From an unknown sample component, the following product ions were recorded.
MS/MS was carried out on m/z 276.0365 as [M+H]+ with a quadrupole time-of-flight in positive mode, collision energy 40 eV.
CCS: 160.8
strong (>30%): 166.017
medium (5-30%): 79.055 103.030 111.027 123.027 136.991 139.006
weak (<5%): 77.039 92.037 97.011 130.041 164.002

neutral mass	275.0284
precursor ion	C13H11ClN3S+
fragments	166.017 C7H5ClN3+, 139.006 C6H4ClN2+, 136.991 C6H2ClN2+, 123.027 C7H7S+, 111.027 C6H7S+
formula	C13H10ClN3S
rdbe	10
groups	aniline nitrogen; nitrile; pyridine; thiophene; aryl chloride
smiles	N#Cc1cnc(N2CCc3sccc3C2)c(Cl)c1
